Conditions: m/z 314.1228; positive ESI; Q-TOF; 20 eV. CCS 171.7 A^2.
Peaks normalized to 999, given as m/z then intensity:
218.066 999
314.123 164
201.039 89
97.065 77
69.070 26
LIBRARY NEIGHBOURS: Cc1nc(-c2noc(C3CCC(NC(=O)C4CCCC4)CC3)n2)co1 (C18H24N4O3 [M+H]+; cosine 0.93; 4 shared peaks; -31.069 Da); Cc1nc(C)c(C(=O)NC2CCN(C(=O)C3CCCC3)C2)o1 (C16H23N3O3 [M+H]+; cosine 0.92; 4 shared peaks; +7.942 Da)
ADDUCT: [M+H]+
FORMULA: C15H20FNO3S
SMILES: O=C(NCCCS(=O)(=O)c1cccc(F)c1)C1CCCC1
